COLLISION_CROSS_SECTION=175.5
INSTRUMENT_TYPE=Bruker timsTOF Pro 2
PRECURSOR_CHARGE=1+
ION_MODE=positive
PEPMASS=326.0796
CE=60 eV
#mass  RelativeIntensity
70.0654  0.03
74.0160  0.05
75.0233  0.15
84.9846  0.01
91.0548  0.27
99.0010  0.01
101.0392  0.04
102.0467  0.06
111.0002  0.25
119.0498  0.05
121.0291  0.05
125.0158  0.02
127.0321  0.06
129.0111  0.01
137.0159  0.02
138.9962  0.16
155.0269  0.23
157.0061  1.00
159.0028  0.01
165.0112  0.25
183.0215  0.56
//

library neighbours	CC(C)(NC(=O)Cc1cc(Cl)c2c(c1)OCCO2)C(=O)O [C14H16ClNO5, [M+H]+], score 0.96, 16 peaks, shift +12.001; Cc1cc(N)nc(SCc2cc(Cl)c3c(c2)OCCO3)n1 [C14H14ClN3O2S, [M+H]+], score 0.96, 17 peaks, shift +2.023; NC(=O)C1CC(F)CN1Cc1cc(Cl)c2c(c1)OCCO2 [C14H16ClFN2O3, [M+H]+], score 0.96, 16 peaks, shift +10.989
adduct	[M+H]+
formula	C15H16ClNO5
fragments	183.0215 C9H8ClO2+; 165.0112 C9H6ClO+; 157.0061 C7H6ClO2+; 111.0002 C6H4Cl+; 91.0548 C7H7+
smiles	O=C(O)CN(C(=O)Cc1cc(Cl)c2c(c1)OCCO2)C1CC1
